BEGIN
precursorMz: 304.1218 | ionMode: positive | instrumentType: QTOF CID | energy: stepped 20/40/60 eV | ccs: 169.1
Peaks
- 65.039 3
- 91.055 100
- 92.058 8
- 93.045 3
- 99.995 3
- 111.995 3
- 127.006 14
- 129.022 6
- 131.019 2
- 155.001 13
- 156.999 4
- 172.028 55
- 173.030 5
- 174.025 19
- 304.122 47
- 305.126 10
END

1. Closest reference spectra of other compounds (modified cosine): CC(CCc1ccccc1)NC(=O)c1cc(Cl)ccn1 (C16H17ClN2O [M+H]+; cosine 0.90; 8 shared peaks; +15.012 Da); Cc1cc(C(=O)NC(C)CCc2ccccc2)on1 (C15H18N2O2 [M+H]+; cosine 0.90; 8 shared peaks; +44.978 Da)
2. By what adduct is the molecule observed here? [M+H]+
3. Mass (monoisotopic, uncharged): 303.1138
4. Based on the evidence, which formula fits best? C16H18ClN3O
5. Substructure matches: amide; benzene ring; pyridine; aryl chloride
6. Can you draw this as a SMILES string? CC(CCc1ccccc1)Nc1ncc(C(N)=O)cc1Cl
7. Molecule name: 5-chloro-6-[(4-phenylbutan-2-yl)amino]pyridine-3-carboxamide
